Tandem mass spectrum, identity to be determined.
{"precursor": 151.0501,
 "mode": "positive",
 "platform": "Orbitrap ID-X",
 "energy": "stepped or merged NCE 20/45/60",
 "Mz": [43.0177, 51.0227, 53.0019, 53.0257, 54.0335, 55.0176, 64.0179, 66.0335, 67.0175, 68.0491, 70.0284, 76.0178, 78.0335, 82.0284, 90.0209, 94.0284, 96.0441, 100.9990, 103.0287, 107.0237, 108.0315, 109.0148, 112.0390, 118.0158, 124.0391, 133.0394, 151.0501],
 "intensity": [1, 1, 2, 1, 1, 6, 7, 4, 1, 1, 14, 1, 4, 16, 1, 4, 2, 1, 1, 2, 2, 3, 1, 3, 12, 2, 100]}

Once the [M+H]+ adduct is accounted for, M = 151.0501 - 1.0073 = 150.0428 Da.
Only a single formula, C7H6N2O2, lies within 5 ppm of the measured mass (-0.7 ppm, RDBE 6).
Proposed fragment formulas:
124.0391 C6H6NO2+, loss of hydrogen cyanide (CHN)
94.0284 C5H4NO+, loss of C2H3NO
82.0284 C4H4NO+, loss of C3H3NO
66.0335 C4H4N+, loss of C3H3NO2
64.0179 C4H2N+, loss of C3H5NO2
Structural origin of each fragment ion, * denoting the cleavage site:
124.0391 *c1c(OC)cc[nH]c1=O
94.0284 *c1cc[nH]c(=O)c1*
Classification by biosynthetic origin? Alkaloids / Nicotinic acid alkaloids / Pyridine alkaloids
Matched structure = 3-Pyridinecarbonitrile, 1,2-dihydro-4-methoxy-2-oxo-, C7H6N2O2, COc1cc[nH]c(=O)c1C#N
